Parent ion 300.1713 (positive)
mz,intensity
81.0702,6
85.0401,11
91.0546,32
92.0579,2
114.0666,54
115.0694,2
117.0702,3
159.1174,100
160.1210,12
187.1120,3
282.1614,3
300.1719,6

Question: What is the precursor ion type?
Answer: [M+H]+
Question: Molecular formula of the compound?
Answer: C17H21N3O2
Question: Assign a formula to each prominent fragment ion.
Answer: 187.1120 C13H15O+; 159.1174 C12H15+; 114.0666 C4H8N3O+; 91.0546 C7H7+; 85.0401 C3H5N2O+; 81.0702 C6H9+
Question: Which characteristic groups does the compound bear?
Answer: amide, benzene ring
Question: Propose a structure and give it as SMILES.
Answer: Cc1nnc(CNC(=O)C2CCC(c3ccccc3)CC2)o1
Question: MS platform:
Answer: Bruker timsTOF Pro 2
Question: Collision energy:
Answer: 20 eV
Question: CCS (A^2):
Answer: 180.4
